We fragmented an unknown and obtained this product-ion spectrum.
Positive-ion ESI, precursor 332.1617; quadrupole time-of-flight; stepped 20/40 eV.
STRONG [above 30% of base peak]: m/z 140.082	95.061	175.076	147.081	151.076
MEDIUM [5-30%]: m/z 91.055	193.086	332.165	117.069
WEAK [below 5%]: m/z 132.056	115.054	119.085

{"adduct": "[M+H]+", "formula": "C17H21N3O4", "smiles": "COc1cccc(C(C)(CC(=O)O)NC(=O)C(C)n2cccn2)c1"}
